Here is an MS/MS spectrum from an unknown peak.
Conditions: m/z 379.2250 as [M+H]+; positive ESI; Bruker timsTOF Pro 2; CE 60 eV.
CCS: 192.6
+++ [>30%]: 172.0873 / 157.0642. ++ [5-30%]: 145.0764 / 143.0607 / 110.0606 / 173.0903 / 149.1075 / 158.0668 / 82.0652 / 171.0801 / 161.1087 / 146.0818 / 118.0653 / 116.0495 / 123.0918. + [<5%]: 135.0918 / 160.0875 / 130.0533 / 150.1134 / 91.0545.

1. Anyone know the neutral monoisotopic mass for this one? 378.2168
2. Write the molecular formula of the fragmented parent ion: C21H27N6O+
3. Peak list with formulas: 172.0873 C10H10N3+, 149.1075 C9H13N2+, 145.0764 C9H9N2+, 143.0607 C9H7N2+, 110.0606 C6H8NO+
4. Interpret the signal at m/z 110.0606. C6H8NO+
5. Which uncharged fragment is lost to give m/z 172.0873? C11H17N3O
6. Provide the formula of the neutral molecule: C21H26N6O
7. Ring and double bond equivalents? 12
8. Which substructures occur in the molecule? lactam; benzene ring; pyrazole; pyrimidine
9. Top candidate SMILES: c1ccc2c(NCC3CC(=O)N(C)C3c3c(C)nn(C)c3C)ncnc2c1C
